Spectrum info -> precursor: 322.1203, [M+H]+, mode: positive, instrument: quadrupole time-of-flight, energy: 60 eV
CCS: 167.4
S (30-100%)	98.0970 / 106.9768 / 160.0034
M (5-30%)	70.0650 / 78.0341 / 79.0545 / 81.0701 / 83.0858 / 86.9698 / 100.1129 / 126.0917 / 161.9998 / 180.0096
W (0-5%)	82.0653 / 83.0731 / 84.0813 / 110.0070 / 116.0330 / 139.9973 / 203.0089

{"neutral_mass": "321.1123", "formula": "C13H18F3N3OS", "fragments": "180.0096 C6H5F3NS+; 100.1129 C6H14N+; 98.0970 C6H12N+; 83.0858 C6H11+; 78.0341 C5H4N+", "rdbe": "5", "smiles": "O=C(NCCc1nc(C(F)(F)F)cs1)N1CCCCCC1", "name": "N-{2-[4-(trifluoromethyl)-1,3-thiazol-2-yl]ethyl}azepane-1-carboxamide"}
